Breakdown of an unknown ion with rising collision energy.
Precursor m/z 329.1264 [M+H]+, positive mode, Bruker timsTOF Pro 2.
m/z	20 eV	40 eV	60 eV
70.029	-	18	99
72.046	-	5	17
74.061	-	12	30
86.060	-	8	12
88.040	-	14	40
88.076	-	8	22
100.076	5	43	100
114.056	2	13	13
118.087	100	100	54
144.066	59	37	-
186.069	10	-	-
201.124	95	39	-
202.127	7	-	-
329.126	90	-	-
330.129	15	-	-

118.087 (C5H12NO2+) dominates at low energy and 100.076 (C5H10NO+) at high energy.
{"fragments": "201.124 C9H17N2O3+, 144.066 C6H10NO3+, 118.087 C5H12NO2+, 114.056 C5H8NO2+, 100.076 C5H10NO+, 88.076 C4H10NO+, 88.040 C3H6NO2+, 86.060 C4H8NO+", "formula": "C15H21ClN2O4", "smiles": "CC(CNC(=O)N1CCOC(CO)C1)Oc1cccc(Cl)c1"}
